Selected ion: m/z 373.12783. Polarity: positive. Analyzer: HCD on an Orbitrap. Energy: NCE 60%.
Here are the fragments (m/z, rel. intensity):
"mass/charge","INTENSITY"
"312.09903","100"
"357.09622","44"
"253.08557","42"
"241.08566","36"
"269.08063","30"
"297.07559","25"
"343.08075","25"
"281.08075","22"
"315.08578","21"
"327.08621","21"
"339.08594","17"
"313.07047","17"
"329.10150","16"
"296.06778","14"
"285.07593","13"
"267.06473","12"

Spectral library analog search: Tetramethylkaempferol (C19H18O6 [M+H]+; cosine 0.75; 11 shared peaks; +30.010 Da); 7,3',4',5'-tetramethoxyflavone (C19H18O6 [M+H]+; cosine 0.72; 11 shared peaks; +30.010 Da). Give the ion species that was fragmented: [M+H]+. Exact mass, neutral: 372.1209. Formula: C20H20O7. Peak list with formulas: 357.09622 C19H17O7+; 343.08075 C18H15O7+; 339.08594 C19H15O6+; 327.08621 C18H15O6+; 315.08578 C17H15O6+; 312.09903 C18H16O5+; 297.07559 C17H13O5+; 281.08075 C17H13O4+. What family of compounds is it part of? Phenylpropanoids and polyketides > Flavonoids. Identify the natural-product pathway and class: Shikimates and Phenylpropanoids / Flavonoids / Flavonols. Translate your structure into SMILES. COc1cc(OC)c2c(=O)c(OC)c(-c3ccc(OC)c(OC)c3)oc2c1. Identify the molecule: Quercetin pentamethyl ether. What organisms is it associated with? Kaempferia parviflora, Melicope triphylla, Melicope subunifoliolata.
